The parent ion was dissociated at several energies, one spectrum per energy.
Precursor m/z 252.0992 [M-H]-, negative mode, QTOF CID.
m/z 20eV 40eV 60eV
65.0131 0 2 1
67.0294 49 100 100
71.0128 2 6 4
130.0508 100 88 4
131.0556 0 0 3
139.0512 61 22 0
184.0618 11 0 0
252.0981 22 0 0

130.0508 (C5H8NO3-) dominates at low energy and 67.0294 (C3H3N2-) at high energy.
Q: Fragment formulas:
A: 184.0618 C8H10NO4-; 130.0508 C5H8NO3-; 67.0294 C3H3N2-
Q: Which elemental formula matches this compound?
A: C11H15N3O4
Q: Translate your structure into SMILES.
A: C(Cn1cccn1)C(=O)N1CCOCC1C(=O)O
